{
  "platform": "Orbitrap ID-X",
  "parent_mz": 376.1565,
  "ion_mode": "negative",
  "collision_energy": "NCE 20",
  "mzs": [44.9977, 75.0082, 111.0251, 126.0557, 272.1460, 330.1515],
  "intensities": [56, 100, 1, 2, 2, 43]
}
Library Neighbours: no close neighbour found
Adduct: [M+HCOO]-
Neutral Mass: 331.1584
Candidate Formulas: C19H22FNO3 (-0.2 ppm), C9H20F3N7O3 (+1.0 ppm), C11H26FN3O5S (+1.7 ppm), C14H23ClFN5O (+2.4 ppm); 20 CHNOPSFCl formulas within 5 ppm
Formula: C19H22FNO3
Precursor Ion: C20H23FNO5-
Fragments: 330.1515 C19H21FNO3-
Rdbe: 9
Smiles: C(NC(=O)COc1ccc(F)cc1)C(C)(O)CCc1ccccc1
